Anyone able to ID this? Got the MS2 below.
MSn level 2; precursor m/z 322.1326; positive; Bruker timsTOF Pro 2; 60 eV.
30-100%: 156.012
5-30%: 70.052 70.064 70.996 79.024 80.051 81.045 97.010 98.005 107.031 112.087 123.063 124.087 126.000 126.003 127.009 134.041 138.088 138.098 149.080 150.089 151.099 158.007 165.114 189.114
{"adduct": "[M+H]+", "formula": "C14H19N5O2S", "smiles": "COCc1nc(C(=O)N2CCn3c(nnc3C(C)C)C2)cs1", "name": "2-(methoxymethyl)-4-[3-(propan-2-yl)-5H,6H,7H,8H-[1,2,4]triazolo[4,3-a]pyrazine-7-carbonyl]-1,3-thiazole"}
